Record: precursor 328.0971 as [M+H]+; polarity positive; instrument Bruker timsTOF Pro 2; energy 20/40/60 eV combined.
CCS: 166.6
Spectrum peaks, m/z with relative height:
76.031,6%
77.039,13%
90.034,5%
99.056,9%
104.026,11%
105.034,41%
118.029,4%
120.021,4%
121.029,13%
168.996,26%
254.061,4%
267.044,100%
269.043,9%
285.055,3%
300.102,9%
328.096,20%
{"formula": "C13H17N3O5S", "smiles": "CCONC(=O)c1cccc(S(=O)(=O)N2CCNC(=O)C2)c1"}
